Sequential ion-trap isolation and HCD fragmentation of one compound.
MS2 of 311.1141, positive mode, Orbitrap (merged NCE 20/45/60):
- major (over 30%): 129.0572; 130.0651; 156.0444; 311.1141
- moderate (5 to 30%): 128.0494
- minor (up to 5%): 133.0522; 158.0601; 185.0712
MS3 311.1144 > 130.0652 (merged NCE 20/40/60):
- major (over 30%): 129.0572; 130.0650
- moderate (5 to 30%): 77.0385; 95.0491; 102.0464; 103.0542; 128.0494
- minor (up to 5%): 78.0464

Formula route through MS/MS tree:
C16H15N4O3+ -(C7H7N3O3)-> C9H8N+
Which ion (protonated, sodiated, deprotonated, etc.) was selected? [M+H]+. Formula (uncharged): C16H14N4O3. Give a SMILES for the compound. O=C1NC(=O)N2CCN(C(=O)c3ccnc4ccccc34)CC12.
